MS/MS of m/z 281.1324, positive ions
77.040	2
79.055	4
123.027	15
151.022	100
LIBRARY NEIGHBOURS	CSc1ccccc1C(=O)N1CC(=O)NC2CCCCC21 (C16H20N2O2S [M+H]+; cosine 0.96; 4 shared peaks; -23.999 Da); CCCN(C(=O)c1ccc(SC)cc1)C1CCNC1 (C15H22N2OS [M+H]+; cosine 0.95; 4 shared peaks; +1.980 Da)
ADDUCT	[M+H]+
NEUTRAL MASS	280.1245
FORMULA	C14H20N2O2S
SMILES	CSc1ccc(C(=O)NCCC(=O)NC(C)C)cc1
NAME	3-{[4-(methylsulfanyl)phenyl]formamido}-N-(propan-2-yl)propanamide
INSTRUMENT	Bruker timsTOF Pro 2
COLLISION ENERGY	40 eV
CCS	171.9
